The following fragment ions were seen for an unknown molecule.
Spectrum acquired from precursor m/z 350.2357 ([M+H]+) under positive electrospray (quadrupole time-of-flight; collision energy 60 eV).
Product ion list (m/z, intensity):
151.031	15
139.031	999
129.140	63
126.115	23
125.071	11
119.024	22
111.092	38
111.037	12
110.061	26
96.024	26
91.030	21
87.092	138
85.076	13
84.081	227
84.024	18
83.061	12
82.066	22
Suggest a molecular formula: C18H28FN5O
Structure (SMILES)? CC(C)N1CCN(C2CCN(C(=O)Nc3ccncc3F)CC2)CC1
